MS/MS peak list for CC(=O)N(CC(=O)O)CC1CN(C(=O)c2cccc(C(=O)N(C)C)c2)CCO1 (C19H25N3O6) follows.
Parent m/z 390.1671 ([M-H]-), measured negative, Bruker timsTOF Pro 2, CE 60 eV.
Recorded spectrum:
72.0447 36 C3H6NO-
74.0237 8 C2H4NO2-
77.0394 2 C6H5-
86.0601 5 C4H8NO-
119.0505 2 C8H7O-
144.0428 2
146.0615 12 C9H8NO-
148.0769 100 C9H10NO-
173.0736 2 C10H9N2O-
192.0668 4 C10H10NO3-
205.0983 4 C11H13N2O2-
217.0993 7 C12H13N2O2-
233.0934 13 C12H13N2O3-
Ion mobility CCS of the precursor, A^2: 187.7
